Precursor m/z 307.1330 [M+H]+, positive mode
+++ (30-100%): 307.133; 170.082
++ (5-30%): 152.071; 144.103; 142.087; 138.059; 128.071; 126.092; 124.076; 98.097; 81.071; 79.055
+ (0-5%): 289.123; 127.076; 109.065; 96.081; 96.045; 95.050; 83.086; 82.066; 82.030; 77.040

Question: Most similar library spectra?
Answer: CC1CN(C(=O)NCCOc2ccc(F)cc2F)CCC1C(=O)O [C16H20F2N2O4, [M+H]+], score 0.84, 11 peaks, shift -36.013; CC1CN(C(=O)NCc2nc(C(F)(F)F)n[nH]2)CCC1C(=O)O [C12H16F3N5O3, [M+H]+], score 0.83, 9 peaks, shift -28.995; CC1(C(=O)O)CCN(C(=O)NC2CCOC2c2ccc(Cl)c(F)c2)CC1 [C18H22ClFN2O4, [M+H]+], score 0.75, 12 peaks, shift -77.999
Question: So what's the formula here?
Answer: C12H22N2O5S
Question: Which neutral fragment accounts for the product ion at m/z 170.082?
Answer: C4H11NO2S
Question: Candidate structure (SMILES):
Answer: C1CC(C(=O)O)C(C)CN1C(=O)NCC(C)S(C)(=O)=O
Question: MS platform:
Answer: Bruker timsTOF Pro 2
Question: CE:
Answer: 20/40/60 eV combined
Question: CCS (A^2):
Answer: 167.8
